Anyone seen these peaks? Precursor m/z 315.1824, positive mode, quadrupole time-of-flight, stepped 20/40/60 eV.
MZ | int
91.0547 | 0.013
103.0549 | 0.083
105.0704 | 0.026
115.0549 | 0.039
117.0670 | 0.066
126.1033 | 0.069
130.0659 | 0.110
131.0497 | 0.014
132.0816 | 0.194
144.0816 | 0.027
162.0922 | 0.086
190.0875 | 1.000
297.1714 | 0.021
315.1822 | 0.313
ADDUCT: [M+H]+
PRECURSOR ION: C17H23N4O2+
FORMULA: C17H22N4O2
RDBE: 9
GROUPS: carboxylic acid, tertiary amine, benzene ring
SMILES: CC(C)c1nnc(CN2Cc3ccccc3C(C(=O)O)C2)n1C
